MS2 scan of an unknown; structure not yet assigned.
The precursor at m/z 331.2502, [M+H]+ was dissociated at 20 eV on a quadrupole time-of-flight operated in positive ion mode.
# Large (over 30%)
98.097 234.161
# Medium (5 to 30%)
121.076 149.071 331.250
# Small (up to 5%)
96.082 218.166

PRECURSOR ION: C19H31N4O+
FRAGMENTS: 234.161 C13H20N3O+, 149.071 C8H9N2O+, 98.097 C6H12N+
FORMULA: C19H30N4O
RDBE: 7
GROUPS: amide; secondary amine; tertiary amine; pyridine
SMILES: O=C(CN(Cc1ccccn1)C1CCCNCC1)NCC1CCC1
